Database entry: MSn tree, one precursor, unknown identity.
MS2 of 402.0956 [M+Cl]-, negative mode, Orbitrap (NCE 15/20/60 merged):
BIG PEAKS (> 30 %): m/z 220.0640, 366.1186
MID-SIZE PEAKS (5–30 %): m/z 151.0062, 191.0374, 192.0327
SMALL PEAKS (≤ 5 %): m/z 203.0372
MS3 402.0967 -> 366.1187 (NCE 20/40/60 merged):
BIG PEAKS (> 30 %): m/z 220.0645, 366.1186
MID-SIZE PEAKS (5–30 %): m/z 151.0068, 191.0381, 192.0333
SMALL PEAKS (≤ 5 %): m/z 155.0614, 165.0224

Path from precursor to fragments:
C18H20Cl2F2N3O- -(ClH)-> C18H19ClF2N3O-
Question: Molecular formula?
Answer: C18H20ClF2N3O
Question: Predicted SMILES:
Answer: O=C(C1CCC(F)(F)CC1)N1CCCC1c1nc2ccc(Cl)cc2[nH]1
